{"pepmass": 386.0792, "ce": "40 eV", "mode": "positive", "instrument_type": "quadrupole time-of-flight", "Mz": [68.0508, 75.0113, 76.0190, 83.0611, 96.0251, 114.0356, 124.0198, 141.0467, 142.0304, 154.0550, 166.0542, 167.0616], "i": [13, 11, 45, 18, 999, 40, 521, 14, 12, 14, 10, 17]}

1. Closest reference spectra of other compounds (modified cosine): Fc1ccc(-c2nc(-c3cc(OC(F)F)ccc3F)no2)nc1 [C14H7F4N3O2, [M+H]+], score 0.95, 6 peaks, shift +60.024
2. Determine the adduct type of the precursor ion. [M+H]+
3. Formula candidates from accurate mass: C21H20ClNS2 (-1.7 ppm), C16H14F3N3O3S (+2.9 ppm), C17H7F4N7 (+5.2 ppm); 173 CHNOPSFCl formulas within 10 ppm
4. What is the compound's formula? C16H14F3N3O3S
5. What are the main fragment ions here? 124.0198 C6H3FNO+
6. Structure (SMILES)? S(=O)(=O)(c1cc(F)ccc1F)N1CCN(C(=O)c2ccc(F)cn2)CC1
